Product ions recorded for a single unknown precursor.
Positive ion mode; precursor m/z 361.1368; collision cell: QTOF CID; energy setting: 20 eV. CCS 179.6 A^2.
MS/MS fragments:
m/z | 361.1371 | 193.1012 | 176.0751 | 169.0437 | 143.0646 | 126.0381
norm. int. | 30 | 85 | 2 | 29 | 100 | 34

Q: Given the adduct [M+H]+, what is the neutral mass? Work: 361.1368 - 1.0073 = 360.1295 Da.
Of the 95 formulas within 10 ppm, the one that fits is C14H24N4O3S2 (+1.5 ppm, RDBE 5).
Main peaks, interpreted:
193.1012 C7H17N2O2S+, loss of C7H8N2OS
169.0437 C7H9N2OS+, loss of C7H16N2O2S
143.0646 C6H11N2S+, loss of C8H14N2O3S
126.0381 C6H8NS+, loss of C8H17N3O3S
Cleaved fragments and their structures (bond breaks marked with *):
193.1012 *NC1CCCCC1NS(C)(=O)=O
169.0437 *C(=O)NCc1ncc(CC)s1
143.0646 *NCc1ncc(CC)s1
126.0381 *Cc1ncc(CC)s1
Structure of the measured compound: 3-[(5-ethyl-1,3-thiazol-2-yl)methyl]-1-(2-methanesulfonamidocyclohexyl)urea, C14H24N4O3S2, CCc1cnc(CNC(=O)NC2CCCCC2NS(C)(=O)=O)s1.
Why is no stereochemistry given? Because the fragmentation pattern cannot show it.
